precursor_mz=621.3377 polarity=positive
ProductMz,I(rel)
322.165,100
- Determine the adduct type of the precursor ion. [2M+Na]+
- Which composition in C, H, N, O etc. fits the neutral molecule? C16H21N5O
- What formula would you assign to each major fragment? 322.165 C16H21N5NaO+
- MS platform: Bruker timsTOF Pro 2
- CE: 40 eV
- Collision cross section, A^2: 255.0
